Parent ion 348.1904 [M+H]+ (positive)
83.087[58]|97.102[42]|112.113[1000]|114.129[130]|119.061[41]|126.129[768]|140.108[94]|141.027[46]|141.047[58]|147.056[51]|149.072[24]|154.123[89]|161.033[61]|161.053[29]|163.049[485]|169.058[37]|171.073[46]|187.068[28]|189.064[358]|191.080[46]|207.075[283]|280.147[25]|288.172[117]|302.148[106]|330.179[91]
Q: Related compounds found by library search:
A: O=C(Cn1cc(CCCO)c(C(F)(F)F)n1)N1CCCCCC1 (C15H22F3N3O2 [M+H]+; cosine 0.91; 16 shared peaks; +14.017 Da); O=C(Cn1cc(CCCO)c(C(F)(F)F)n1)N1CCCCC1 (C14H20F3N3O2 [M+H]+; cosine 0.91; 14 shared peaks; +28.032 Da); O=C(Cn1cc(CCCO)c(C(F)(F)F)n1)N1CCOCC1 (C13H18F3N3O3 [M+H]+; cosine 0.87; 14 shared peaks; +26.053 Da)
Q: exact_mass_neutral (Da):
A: 347.1821
Q: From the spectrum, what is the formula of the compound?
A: C16H24F3N3O2
Q: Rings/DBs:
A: 5
Q: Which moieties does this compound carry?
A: amide, alcohol, piperidine, pyrazole, trifluoromethyl
Q: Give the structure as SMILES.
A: CC1CC(C)CN(C(=O)Cn2cc(CCCO)c(C(F)(F)F)n2)C1
Q: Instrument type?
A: Bruker timsTOF Pro 2
Q: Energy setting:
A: 40 eV
Q: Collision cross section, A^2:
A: 183.3
